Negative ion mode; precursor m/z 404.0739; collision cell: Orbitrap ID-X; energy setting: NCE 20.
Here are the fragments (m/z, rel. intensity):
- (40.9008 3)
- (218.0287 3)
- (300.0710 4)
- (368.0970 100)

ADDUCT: [M+Cl]-
FORMULA: C17H20FNO5S
SMILES: CCOc1ccc(S(=O)(=O)NCC(O)(c2ccco2)C2CC2)cc1F
